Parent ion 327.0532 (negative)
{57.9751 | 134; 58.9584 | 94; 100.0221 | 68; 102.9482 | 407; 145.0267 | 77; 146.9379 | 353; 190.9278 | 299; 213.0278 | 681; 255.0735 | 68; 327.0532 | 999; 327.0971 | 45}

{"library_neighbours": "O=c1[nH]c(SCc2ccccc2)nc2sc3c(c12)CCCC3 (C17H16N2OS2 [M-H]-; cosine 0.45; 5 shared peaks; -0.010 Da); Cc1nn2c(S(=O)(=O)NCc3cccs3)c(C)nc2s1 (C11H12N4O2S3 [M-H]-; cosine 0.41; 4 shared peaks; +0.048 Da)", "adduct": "[M-H]-", "neutral_mass": "328.0606", "candidate_formulas": "C13H11F3N4OS (-0.3 ppm), C11H14F2O9 (-0.3 ppm), C10H10ClFN8O2 (+1.7 ppm), C16H13N2O4P (-2.5 ppm), C10H18ClF4O3P (-4.1 ppm); 46 CHNOPSFCl formulas within 5 ppm", "formula": "C13H11F3N4OS", "fragments": "145.0267 C7H4F3-", "groups": "amide, thioether, benzene ring, trifluoromethyl", "smiles": "O=C(Nc1nnc2n1CCCS2)c1cccc(C(F)(F)F)c1", "instrument": "Orbitrap ID-X", "collision_energy": "stepped or merged NCE 20/45/60"}
